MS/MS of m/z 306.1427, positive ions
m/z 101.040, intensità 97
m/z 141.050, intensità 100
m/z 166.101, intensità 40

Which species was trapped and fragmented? [M+H]+. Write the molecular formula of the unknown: C16H17F2N3O. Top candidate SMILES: CC(NCC(=O)NCc1cccnc1)c1ccc(F)c(F)c1. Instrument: Bruker timsTOF Pro 2. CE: 40 eV.
